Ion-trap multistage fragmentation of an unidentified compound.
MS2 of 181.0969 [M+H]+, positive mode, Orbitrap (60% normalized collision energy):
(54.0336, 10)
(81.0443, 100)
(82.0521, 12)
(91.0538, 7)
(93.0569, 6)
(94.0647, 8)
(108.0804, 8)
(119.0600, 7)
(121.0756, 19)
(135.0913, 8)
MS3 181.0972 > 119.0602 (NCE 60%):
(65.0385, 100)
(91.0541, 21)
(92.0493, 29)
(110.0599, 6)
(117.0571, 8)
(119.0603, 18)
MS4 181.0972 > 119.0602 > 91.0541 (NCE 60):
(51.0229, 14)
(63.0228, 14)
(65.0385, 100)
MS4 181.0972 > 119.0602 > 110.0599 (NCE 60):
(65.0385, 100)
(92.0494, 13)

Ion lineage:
C9H13N2O2+ -(C2H6O2)-> C7H7N2+ -(N2)-> C7H7+
- Anyone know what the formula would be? C9H12N2O2
- Please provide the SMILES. c12cncn1CCC(CC(=O)O)C2
